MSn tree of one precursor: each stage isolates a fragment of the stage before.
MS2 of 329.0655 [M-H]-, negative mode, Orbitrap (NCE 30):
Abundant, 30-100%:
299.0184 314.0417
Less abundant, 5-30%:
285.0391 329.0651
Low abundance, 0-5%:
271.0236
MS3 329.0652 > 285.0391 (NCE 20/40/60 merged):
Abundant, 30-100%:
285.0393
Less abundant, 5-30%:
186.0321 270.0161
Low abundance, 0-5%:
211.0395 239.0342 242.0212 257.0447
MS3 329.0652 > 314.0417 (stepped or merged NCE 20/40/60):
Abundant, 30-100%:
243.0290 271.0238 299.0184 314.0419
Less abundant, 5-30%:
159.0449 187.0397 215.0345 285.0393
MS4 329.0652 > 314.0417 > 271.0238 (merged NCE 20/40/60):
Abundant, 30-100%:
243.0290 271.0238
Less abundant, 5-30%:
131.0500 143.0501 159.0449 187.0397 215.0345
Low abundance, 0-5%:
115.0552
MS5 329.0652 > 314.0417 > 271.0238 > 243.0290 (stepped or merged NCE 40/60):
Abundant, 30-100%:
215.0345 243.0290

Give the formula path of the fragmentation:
C17H13O7- -(C2H4O)-> C15H9O6-
C17H13O7- -(CH3)-> C16H10O7- -(C2H3O)-> C14H7O6- -(CO)-> C13H7O5-
- Top-ranked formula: C17H14O7
- Identify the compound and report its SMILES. COc1c(O)cc2c(c1O)C(=O)c1c(cc(C)c(O)c1OC)C2=O
- State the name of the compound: Aurantio-obtusin
- Natural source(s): Senna tora, Senna obtusifolia
